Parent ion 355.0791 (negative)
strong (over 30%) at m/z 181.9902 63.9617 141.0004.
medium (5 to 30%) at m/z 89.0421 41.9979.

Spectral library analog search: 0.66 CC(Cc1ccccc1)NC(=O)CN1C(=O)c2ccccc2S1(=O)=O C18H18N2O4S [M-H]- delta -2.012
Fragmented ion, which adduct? [M-H]-
Formula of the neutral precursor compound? C15H20N2O4S2
Which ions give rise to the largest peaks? 41.9979 CNO-
Structure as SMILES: CC(C)(C)SCCNC(=O)CN1C(=O)c2ccccc2S1(=O)=O
Instrument: Orbitrap ID-X
CE: NCE 60%
